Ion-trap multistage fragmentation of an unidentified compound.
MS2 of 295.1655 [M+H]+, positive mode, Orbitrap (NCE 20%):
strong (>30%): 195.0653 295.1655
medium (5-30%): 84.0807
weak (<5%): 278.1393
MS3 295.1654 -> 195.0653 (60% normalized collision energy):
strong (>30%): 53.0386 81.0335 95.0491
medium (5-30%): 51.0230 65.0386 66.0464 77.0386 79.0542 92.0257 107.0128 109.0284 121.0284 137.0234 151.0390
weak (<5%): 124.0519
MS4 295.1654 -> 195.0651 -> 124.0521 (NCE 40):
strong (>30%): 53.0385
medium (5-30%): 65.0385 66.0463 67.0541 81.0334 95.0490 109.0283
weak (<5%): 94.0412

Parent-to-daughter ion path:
C15H23N2O4+ -(C5H12N2)-> C10H11O4+ -(C3H3O2)-> C7H8O2+
- Anyone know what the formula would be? C15H22N2O4
- What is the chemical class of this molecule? Phenol ethers / Anisoles
- Which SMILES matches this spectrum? COc1cc(C(=O)NC2CCCNC2)cc(OC)c1OC
- Name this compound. troxipide
